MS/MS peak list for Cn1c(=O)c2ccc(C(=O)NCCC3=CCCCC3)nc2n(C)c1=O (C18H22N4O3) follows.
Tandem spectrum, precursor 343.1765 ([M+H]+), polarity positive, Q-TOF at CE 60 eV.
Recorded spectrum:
mz	65.0386	67.0543	78.0340	79.0546	81.0696	105.0454	106.0290	107.0858	109.1017	133.0403	146.0719	190.0622
I	4	32	10	5	9	43	34	2	5	100	2	52
ann	C5H5+	C5H7+	C5H4N+	C6H7+	C6H9+	-	-	C8H11+	C8H13+	-	C8H8N3+	C9H8N3O2+
Collision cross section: 184.6
